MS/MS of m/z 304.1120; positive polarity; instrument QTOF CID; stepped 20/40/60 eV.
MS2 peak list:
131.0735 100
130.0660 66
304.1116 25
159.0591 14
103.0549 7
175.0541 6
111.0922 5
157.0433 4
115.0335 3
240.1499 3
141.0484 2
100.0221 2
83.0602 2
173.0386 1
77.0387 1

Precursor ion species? [M+H-NH3]+. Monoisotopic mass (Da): 320.1307. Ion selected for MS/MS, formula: C15H18N3O2S+. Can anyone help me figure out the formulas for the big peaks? 131.0735 C9H9N+; 130.0660 C9H8N+; 103.0549 C8H7+. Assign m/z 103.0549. C8H7+. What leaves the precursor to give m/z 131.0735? C6H9N2O2S. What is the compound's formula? C15H20N4O2S. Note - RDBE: 8. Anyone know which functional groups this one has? primary amine; sulfonamide; benzene ring; imidazole. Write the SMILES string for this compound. CCn1cc(S(=O)(=O)NC2Cc3ccccc3C2N)nc1C.
